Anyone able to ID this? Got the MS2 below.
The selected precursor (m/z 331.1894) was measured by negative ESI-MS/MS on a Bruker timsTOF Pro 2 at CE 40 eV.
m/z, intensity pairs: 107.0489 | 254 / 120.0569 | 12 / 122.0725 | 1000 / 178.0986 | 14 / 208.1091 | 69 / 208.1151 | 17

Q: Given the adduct [M-H]-, what is the neutral mass? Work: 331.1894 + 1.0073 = 332.1967 Da.
28 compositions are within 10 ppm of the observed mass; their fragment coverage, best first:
C13H25FN6O3 -1.6 ppm, 100%
C16H24N6O2 +1.8 ppm, 100%
C14H29N4O3P -3.2 ppm, 100%
C13H28N6O2S -8.3 ppm, 100%
C14H23F3N6 +9.2 ppm, 100%
Explained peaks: C16H24N6O2 ties C14H23F3N6. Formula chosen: C16H24N6O2 (+1.8 ppm, RDBE 8).
Top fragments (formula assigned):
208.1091 C10H14N3O2-, loss of C6H9N3
122.0725 C6H8N3-, loss of C10H15N3O2
Product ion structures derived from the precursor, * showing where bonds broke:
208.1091 *NC(=O)c1cn(C)nc1C1CCOCC1
122.0725 *C(C)c1n[nH]c(CC)n1
Hit: N-[1-(5-ethyl-1H-1,2,4-triazol-3-yl)ethyl]-1-methyl-3-(oxan-4-yl)-1H-pyrazole-4-carboxamide, C16H24N6O2, CCc1nc(C(C)NC(=O)c2cn(C)nc2C2CCOCC2)n[nH]1
